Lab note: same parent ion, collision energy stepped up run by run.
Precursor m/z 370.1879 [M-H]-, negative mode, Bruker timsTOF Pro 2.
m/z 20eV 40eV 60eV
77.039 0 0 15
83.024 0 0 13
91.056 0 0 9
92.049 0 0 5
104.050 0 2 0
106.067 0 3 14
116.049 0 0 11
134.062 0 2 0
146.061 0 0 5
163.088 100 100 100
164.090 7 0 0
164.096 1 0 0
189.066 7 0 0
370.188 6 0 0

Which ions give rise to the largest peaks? 163.088 C9H11N2O-; 116.049 C8H6N-; 106.067 C7H8N-; 83.024 C3H3N2O-; 77.039 C6H5-. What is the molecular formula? C19H25N5O3. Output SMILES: Cn1nccc1C1CC(NC(=O)NCC(=O)NCc2ccccc2)CCO1.
